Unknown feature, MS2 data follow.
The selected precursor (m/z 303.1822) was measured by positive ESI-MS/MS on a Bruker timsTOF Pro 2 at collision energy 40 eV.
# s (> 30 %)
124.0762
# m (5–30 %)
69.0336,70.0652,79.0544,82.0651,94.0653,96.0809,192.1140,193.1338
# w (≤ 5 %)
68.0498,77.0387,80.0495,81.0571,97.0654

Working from [M+H]+: M = 303.1822 - 1.0073 = 302.1749 Da.
16 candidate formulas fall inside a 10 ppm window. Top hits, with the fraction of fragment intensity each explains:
C9H22N10S -0.1 ppm, 100%
C13H23FN4O3 -1.6 ppm, 100%
C16H22N4O2 +2.1 ppm, 100%
C11H23ClN8 +5.0 ppm, 100%
C11H20F2N8 -9.8 ppm, 100%
Candidates C16H22N4O2 and C9H22N10S share identical fragment coverage; final call C16H22N4O2 (+2.1 ppm, RDBE 8).
Product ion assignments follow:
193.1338 C11H17N2O+, loss of C5H6N2O
192.1140 C10H14N3O+, loss of C6H9NO
124.0762 C7H10NO+, loss of C9H13N3O
96.0809 C6H10N+, loss of C10H13N3O2
94.0653 C6H8N+, loss of C10H15N3O2
82.0651 C5H8N+, loss of C11H15N3O2
81.0571 C5H7N+, loss of C11H16N3O2
80.0495 C5H6N+, loss of C11H17N3O2
70.0652 C4H8N+, loss of C12H15N3O2; pyrrolinium (proline/pyrrolidine immonium)
Give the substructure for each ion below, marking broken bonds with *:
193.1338 *C1CCCN1Cc1ncc(C(C)C)o1
192.1140 *CN1CCCC1c1noc(C2CC2)n1
124.0762 *Cc1ncc(C(C)C)o1
82.0651 *CN1CCCC1*
With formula C16H22N4O2, the structure that explains the spectrum is CC(C)c1cnc(CN2CCCC2c2noc(C3CC3)n2)o1.
